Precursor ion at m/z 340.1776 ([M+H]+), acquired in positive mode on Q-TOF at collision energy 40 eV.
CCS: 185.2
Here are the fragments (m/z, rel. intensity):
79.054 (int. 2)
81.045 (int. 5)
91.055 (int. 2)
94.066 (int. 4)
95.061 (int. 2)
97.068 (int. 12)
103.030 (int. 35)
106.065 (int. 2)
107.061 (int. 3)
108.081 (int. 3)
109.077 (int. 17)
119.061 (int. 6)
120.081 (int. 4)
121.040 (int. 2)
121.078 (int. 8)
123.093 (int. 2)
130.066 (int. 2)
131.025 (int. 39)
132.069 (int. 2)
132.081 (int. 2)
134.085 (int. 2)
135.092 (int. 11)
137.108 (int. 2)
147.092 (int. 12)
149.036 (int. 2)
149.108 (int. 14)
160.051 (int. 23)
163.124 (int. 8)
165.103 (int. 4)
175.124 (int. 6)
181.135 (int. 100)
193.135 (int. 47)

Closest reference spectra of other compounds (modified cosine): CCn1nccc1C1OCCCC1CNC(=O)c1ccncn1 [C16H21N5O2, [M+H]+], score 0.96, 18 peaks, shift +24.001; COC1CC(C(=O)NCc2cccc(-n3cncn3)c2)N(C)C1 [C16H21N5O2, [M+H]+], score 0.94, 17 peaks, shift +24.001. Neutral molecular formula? C18H21N5O2. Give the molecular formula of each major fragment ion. 193.135 C11H17N2O+; 181.135 C10H17N2O+; 160.051 C8H6N3O+; 131.025 C7H3N2O+; 103.030 C6H3N2+. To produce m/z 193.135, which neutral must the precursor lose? C7H5N3O. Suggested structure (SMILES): CCn1nccc1C1OCCCC1CNC(=O)c1cc(C#N)ccn1.
